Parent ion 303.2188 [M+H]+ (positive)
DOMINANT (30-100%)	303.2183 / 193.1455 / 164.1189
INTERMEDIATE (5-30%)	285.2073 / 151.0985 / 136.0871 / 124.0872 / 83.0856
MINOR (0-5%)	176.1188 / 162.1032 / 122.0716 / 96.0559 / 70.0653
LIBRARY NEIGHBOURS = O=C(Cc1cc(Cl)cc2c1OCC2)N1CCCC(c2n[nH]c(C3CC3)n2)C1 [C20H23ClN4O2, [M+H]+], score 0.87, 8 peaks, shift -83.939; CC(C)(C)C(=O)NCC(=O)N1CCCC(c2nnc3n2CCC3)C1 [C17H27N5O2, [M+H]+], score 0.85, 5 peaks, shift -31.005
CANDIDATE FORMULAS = C15H31N2O2P (-2.6 ppm), C17H26N4O (+2.9 ppm), C12H26F4N4 (+7.2 ppm), C14H30N4OS (-8.3 ppm); 9 CHNOPSFCl formulas within 10 ppm
FORMULA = C17H26N4O
FRAGMENTS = 193.1455 C10H17N4+, 164.1189 C9H14N3+, 83.0856 C6H11+
GROUPS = amide, piperidine
SMILES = O=C(C1CCCCC1)N1CCCC(c2nncn2C2CC2)C1
INSTRUMENT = Bruker timsTOF Pro 2
COLLISION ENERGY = 20/40/60 eV combined
CCS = 174.7
